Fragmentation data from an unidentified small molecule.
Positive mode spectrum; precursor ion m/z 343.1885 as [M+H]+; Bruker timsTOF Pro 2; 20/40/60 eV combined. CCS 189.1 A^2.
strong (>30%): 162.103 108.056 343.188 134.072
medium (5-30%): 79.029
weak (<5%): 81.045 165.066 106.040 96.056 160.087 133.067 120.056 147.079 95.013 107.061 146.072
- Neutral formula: C17H22N6O2
- Annotation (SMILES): CCCn1nc(C(=O)NC2CCN(c3ncccn3)CC2)ccc1=O
